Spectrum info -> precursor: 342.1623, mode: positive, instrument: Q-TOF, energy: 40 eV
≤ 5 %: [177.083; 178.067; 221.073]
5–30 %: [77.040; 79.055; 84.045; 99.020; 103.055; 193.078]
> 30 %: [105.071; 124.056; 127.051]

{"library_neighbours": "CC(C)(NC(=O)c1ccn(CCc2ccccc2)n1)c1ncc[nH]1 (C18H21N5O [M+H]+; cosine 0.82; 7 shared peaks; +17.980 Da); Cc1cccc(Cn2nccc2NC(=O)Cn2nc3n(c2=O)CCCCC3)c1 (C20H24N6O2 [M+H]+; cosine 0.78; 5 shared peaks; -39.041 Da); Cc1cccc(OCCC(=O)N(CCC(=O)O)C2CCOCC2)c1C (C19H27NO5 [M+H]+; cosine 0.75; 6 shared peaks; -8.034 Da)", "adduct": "[M+H]+", "formula": "C19H20FN3O2", "rdbe": "11", "groups": "lactam, urea, benzene ring, aryl fluoride", "name": "3-[1-(2-fluorophenyl)-2-oxopyrrolidin-3-yl]-1-(1-phenylethyl)urea", "smiles": "CC(NC(=O)NC1CCN(c2ccccc2F)C1=O)c1ccccc1"}
